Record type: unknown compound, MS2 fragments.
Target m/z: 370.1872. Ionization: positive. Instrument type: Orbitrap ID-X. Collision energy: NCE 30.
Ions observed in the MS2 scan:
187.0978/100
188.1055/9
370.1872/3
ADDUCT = [M+H]+
FORMULA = C19H23N5O3
GROUPS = methoxy, aniline nitrogen, benzene ring, pyrimidine
SMILES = n1c(N)nc2ccc(CNc3cc(OC)c(OC)c(OC)c3)c(C)c2c1N
NAME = trimetrexate
